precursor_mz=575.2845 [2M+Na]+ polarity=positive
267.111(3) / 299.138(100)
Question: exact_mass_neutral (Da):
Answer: 276.1474
Question: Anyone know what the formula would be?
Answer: C15H20N2O3
Question: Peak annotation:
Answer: 299.138 C15H20N2NaO3+
Question: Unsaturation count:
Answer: 7
Question: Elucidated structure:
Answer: COC(=O)c1[nH]c(C)cc1NC(=O)C1C2CCCCC21
Question: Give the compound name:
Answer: methyl 3-{bicyclo[4.1.0]heptane-7-amido}-5-methyl-1H-pyrrole-2-carboxylate
Question: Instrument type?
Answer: Bruker timsTOF Pro 2
Question: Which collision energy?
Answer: 40 eV
Question: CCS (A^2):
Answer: 245.4
